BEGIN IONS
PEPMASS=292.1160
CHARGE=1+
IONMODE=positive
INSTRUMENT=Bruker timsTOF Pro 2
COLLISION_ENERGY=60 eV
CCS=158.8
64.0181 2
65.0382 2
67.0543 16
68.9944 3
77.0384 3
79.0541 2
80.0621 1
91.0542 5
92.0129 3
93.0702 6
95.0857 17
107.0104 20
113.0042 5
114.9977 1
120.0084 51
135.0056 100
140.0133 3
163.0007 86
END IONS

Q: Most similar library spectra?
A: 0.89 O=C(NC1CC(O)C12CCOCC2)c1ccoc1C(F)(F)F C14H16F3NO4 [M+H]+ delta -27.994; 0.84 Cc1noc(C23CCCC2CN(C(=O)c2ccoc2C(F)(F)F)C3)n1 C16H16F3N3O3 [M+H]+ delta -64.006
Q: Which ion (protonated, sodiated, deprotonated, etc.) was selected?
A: [M+H]+
Q: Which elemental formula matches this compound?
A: C13H16F3NO3
Q: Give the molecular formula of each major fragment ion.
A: 163.0007 C6H2F3O2+; 135.0056 C5H2F3O+; 120.0084 C6H2NO2+
Q: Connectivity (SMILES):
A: O=C(NCC1CCCCC1O)c1ccoc1C(F)(F)F
